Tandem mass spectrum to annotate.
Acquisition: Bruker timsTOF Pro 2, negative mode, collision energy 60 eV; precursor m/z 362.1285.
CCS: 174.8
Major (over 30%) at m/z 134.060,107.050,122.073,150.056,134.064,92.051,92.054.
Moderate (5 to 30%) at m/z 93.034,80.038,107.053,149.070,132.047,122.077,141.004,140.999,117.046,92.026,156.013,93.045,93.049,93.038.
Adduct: [M-H]-
Suggest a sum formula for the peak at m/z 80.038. C4H4N2-
What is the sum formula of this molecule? C16H21N5O3S
Rings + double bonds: 9
Tentative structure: CNC(=O)c1ccc(S(=O)(=O)N2CCN(C)C(c3ncc[nH]3)C2)cc1
